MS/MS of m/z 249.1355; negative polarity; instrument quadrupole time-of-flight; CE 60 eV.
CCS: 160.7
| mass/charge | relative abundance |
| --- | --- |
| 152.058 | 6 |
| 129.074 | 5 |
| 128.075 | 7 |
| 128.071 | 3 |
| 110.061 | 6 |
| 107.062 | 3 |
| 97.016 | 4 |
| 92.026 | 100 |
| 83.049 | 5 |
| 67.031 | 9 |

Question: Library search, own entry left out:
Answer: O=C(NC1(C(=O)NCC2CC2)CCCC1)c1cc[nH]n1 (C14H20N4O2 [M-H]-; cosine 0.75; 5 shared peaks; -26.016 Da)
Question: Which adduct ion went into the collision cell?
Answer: [M-H]-
Question: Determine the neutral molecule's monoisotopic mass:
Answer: 250.1430
Question: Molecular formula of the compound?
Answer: C12H18N4O2
Question: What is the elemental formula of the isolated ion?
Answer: C12H17N4O2-
Question: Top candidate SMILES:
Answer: [nH]1ccc(C(=O)NC2(C(=O)NCC)CCCC2)n1
